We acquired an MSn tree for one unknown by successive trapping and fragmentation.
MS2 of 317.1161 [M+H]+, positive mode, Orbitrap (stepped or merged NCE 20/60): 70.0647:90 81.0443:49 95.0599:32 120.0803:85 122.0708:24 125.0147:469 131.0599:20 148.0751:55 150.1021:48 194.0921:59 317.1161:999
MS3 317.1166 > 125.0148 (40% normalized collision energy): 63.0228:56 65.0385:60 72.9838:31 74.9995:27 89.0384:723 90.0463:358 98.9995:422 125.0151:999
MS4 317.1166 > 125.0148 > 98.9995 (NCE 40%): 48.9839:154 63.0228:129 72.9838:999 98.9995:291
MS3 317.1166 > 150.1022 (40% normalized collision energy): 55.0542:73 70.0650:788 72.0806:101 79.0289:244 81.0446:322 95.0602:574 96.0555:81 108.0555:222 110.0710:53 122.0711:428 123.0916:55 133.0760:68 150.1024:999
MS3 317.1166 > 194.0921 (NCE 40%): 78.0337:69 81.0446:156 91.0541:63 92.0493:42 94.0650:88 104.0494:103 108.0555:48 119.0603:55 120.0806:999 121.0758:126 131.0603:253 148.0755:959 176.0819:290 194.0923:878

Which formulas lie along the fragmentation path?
C16H18ClN4O+ -(C9H12N4O)-> C7H6Cl+ -(C2H2)-> C5H4Cl+
C16H18ClN4O+ -(C8H6ClNO)-> C8H12N3+
1. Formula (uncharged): C16H17ClN4O
2. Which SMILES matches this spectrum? c1cc(N2CCCC2)nnc1C(=O)NCc1ccccc1Cl
